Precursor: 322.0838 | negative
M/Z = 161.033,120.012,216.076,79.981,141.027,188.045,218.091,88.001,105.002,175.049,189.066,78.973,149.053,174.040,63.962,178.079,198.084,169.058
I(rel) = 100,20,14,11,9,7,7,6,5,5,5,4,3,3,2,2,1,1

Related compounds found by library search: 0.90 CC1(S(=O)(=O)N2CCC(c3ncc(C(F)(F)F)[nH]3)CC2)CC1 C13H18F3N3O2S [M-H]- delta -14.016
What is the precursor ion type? [M-H]-
Formula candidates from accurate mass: C12H16F3N3O2S (-1.4 ppm), C11H22N3O2PS2 (+6.1 ppm), C17H14ClN5 (-8.3 ppm); 63 CHNOPSFCl formulas within 10 ppm
Deduce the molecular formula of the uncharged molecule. C12H16F3N3O2S
Which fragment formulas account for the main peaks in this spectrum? 216.076 C9H9F3N3-; 161.033 C6H4F3N2-; 141.027 C6H3F2N2-; 120.012 C3H6NO2S-; 79.981 H2NO2S-
Connectivity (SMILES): O=S(=O)(C1CC1)N1CCC(c2ncc(C(F)(F)F)[nH]2)CC1
MS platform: Bruker timsTOF Pro 2
Which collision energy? 60 eV
CCS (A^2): 175.4
